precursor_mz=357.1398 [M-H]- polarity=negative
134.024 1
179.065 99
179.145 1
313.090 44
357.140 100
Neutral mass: 358.1463
Write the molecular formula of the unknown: C18H22N4O2S
Can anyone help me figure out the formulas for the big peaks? 313.090 C16H15N3O2S-, 179.065 C9H11N2S-
Please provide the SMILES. CC(C)c1nn(C)c2sc(C(=O)Nc3ccc(OCCN)cc3)cc12
Instrument: Bruker timsTOF Pro 2
Collision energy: 20 eV
CCS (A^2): 202.0
